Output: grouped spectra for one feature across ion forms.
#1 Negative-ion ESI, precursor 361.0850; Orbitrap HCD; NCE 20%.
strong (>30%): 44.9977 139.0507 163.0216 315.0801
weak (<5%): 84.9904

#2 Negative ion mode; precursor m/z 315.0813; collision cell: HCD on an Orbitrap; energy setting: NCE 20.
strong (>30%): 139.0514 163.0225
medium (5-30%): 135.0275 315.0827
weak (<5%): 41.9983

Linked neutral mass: 316.0868 from 361.0850 as [M+HCOO]-, 316.0886 from 315.0813 as [M-H]-
- Neutral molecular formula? C16H16N2O3S
- Identify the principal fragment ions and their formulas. from the [M+HCOO]- precursor, 315.0801 C16H15N2O3S-; 163.0216 C9H7OS-; 139.0507 C6H7N2O2-
- What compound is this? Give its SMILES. Cc1noc(C)c1C(=O)NCC(c1ccco1)c1cccs1
